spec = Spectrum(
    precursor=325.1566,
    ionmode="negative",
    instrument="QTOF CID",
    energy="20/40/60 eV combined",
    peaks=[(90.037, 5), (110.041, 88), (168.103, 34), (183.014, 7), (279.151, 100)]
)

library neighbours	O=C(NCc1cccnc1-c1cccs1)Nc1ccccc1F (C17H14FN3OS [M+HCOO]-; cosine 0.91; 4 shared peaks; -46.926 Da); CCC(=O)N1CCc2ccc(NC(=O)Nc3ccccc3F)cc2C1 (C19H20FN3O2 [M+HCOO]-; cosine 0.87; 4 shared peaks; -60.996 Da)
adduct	[M+HCOO]-
candidate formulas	C15H21FN2O2 (-1.1 ppm), C17H25ClO (-3.6 ppm), C13H20F4N2 (+7.6 ppm); 14 CHNOPSFCl formulas within 10 ppm
formula	C15H21FN2O2
rdbe	6
groups	amide, alcohol, aniline nitrogen, benzene ring, pyrrolidine, aryl fluoride
smiles	CC(C)(CO)NC(=O)C1CCN(c2ccccc2F)C1
